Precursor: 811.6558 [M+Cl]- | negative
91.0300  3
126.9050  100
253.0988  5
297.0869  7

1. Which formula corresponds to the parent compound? C15H11I4NO4
2. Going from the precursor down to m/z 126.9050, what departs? C15H11ClI3NO4
3. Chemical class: Organic acids and derivatives > Carboxylic acids and derivatives > Amino acids, peptides, and analogues
4. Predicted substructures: carboxylic acid, phenol, primary amine, benzene ring
5. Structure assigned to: L-thyroxine
6. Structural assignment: NC(Cc1cc(I)c(Oc2cc(I)c(O)c(I)c2)c(I)c1)C(=O)O
7. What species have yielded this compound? Homo sapiens
8. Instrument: Orbitrap ID-X
9. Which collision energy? NCE 15/20/60 merged
